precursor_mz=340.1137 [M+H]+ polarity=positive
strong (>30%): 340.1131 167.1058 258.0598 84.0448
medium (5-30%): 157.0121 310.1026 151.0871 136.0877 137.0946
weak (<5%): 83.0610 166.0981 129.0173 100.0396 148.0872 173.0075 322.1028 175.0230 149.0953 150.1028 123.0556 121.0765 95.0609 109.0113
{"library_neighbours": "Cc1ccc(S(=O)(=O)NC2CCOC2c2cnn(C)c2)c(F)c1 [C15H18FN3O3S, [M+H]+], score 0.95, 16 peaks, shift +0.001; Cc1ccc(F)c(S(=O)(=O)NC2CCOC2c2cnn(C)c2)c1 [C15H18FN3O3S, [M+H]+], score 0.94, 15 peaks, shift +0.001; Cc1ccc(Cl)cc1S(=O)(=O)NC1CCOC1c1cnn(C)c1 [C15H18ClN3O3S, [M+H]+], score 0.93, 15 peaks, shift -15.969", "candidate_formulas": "C14H17N3O7 (-0.7 ppm), C15H18FN3O3S (+3.3 ppm), C10H13N9O5 (+7.3 ppm); 74 CHNOPSFCl formulas within 10 ppm", "formula": "C15H18FN3O3S", "neutral_losses": "CH2O (formaldehyde) to 310.1026", "rdbe": "8", "smiles": "Cc1cccc(S(=O)(=O)NC2CCOC2c2cnn(C)c2)c1F", "instrument": "Bruker timsTOF Pro 2", "collision_energy": "20 eV", "ccs": "174.2"}
